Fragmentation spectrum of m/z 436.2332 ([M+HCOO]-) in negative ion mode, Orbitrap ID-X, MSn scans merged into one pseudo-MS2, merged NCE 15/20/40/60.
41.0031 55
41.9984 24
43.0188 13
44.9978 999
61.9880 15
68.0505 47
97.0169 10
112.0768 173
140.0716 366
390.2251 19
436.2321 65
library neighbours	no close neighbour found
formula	C22H33NO5
precursor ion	C23H34NO7-
fragments	140.0716 C7H10NO2-, 112.0768 C6H10NO-, 44.9978 CHO2-
diagnostic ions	41.9984 = cyanate
rdbe	7
class	Naphthofurans
smiles	CC(=O)NC(C(=O)OC1CCC(C)(C)C2CCC3=C(COC3=O)C12C)C(C)C
name	Purpuride
